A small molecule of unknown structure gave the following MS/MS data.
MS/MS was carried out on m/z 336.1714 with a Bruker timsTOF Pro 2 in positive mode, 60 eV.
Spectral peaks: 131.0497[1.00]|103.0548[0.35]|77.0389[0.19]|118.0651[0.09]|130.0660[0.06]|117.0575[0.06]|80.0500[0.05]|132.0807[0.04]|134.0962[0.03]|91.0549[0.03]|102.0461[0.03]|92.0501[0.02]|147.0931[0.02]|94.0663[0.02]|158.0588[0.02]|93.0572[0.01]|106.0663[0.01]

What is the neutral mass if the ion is [M+H]+? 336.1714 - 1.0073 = 335.1641 Da.
Accurate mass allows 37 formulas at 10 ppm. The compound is C20H21N3O2 (+2.2 ppm, 12 rings plus double bonds).
Subformula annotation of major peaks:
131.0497 C9H7O+, loss of C11H15N3O
130.0660 C9H8N+, loss of C11H14N2O2
118.0651 C8H8N+, loss of C12H14N2O2
103.0548 C8H7+, loss of C12H15N3O2
77.0389 C6H5+, loss of C14H17N3O2; phenyl
Structure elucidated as N1(C)C(=O)CC(CNCc2coc3ccccc23)C1c1cccnc1; its formula is C20H21N3O2.
